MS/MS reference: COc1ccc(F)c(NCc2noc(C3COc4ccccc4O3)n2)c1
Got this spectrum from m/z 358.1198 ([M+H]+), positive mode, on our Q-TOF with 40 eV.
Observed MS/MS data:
135.0453[12] 139.0434[11](C7H6FNO+) 154.0674[100](C8H9FNO+) 164.0631[8](C8H7FN3+)
176.0829[20] 179.0625[7] 196.0891[6](C9H11FN3O+) 230.0932[17]
Collision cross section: 180.5
